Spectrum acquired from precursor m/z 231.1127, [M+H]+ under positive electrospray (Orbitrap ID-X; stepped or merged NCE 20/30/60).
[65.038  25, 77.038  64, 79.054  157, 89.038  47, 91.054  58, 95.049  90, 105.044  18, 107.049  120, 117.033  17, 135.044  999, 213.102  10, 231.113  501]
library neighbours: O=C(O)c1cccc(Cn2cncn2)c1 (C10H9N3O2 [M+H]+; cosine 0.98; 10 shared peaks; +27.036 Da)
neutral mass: 230.1055
formula: C13H14N2O2
smiles: Cc1cc(C)n(Cc2cccc(C(=O)O)c2)n1
